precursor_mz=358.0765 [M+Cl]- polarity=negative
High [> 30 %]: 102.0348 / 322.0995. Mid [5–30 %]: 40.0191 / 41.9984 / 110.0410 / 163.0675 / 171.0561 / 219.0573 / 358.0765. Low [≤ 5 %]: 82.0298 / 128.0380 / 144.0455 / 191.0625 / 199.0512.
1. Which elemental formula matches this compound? C18H14FN3O2
2. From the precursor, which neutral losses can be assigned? ClH (hydrogen chloride) to 322.0995
3. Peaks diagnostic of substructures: 41.9984 = cyanate
4. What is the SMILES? N#Cc1ccc(C(=O)NC2CCN(c3ccc(F)cc3)C2=O)cc1
5. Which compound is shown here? 4-cyano-N-[1-(4-fluorophenyl)-2-oxopyrrolidin-3-yl]benzamide
6. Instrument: Orbitrap ID-X, MSn scans merged into one pseudo-MS2
7. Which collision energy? NCE 15/20/40/60 merged
